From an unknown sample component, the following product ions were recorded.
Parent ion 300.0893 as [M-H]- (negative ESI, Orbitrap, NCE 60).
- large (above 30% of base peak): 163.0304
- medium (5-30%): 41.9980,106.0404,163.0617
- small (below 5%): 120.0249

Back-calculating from [M-H]-, 300.0893 + 1.0073 yields a neutral mass of 301.0966 Da.
Mass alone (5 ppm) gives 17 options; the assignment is C14H12FN5O2, error -3.1 ppm, RDBE 11.
Taking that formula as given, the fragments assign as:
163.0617 C7H7N4O-, loss of C7H4FNO
120.0249 C7H3FN-, loss of C7H8N4O2
41.9980 CNO-, loss of C13H11FN4O; cyanate
Structure: Cc1cc(-c2nnc(NC(=O)c3ccc(F)cc3)o2)n(C)n1 (C14H12FN5O2).
